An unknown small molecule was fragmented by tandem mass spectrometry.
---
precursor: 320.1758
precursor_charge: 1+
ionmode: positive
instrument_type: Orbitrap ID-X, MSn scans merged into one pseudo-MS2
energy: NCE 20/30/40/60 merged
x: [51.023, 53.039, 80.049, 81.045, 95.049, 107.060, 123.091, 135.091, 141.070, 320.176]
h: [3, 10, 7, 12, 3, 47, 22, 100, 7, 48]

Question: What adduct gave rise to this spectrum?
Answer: [M+H]+
Question: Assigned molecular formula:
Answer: C20H21N3O
Question: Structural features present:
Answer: amide, benzene ring, pyrazole
Question: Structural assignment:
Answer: O=C(Cc1cccc2ccccc12)NCc1cnn2c1CCCC2
